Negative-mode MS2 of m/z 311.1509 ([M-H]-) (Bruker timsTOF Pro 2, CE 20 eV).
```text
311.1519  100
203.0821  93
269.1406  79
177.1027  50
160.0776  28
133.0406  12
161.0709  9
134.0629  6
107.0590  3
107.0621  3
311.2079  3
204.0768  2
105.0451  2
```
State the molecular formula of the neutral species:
C17H20N4O2
Neutral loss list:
C2H2O (ketene) to 269.1406
Connectivity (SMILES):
CC(=O)Nc1cccc(C(C)NC(=O)NCc2cccnc2)c1
